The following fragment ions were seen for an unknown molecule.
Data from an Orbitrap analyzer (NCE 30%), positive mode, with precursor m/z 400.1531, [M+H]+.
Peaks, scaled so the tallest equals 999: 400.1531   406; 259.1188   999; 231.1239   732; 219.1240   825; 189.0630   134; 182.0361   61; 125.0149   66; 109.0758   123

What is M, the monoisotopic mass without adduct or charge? 399.1462
Precursor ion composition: C20H23ClN5O2+
Which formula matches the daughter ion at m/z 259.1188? C13H15N4O2+
Anyone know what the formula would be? C20H22ClN5O2
Which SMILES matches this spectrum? Cc1cc(C)n(-c2nc(C)c(C)c(=O)n2CC(=O)NCc2ccccc2Cl)n1
